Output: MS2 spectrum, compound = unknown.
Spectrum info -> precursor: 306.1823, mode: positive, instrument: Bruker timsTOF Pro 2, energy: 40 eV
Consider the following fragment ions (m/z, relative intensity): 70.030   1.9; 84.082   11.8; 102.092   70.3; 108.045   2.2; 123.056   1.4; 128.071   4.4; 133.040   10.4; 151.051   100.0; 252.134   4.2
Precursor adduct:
[M+H]+
Which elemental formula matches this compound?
C16H23N3O3
Give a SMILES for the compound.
CC1CN(C(=O)NCc2ccnc(OCC3CC3)c2)CCO1
What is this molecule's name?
N-{[2-(cyclopropylmethoxy)pyridin-4-yl]methyl}-2-methylmorpholine-4-carboxamide
